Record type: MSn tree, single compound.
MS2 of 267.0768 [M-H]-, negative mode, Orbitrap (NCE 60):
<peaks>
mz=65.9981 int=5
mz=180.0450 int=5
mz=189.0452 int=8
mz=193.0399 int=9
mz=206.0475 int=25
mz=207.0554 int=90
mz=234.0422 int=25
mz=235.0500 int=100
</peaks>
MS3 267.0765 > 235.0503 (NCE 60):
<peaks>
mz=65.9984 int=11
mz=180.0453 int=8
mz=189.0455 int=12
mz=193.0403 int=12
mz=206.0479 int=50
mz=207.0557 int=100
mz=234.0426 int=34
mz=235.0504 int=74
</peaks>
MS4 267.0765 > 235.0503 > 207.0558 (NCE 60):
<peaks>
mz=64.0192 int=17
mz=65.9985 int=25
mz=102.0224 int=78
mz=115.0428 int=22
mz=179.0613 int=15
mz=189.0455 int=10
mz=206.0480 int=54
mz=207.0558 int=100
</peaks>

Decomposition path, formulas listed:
C15H11N2O3- -(CH4O)-> C14H7N2O2- -(CO)-> C13H7N2O-
Formula	C15H12N2O3
Class	Isoquinolines and derivatives / Isoquinolones and derivatives
Smiles	COC(=O)c1[nH]c(=O)c2ccccc2c1-c1ccc[nH]1
